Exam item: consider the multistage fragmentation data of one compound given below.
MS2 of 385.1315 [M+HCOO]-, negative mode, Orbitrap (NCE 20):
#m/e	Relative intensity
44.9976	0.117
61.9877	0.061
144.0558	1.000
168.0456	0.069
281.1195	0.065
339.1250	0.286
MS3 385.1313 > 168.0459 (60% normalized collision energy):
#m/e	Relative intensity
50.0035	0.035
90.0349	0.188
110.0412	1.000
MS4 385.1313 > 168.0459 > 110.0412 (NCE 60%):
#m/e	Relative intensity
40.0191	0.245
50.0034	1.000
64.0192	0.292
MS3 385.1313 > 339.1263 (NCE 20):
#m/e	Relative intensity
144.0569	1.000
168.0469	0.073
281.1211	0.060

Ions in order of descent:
C19H18FN4O4- -(CH2O2)-> C18H16FN4O2-
FORMULA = C18H17FN4O2
SMILES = O=C(COc1ccc(F)cc1)NCCn1cc(-c2ccncc2)cn1
NAME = 2-(4-fluorophenoxy)-N-{2-[4-(pyridin-4-yl)-1H-pyrazol-1-yl]ethyl}acetamide
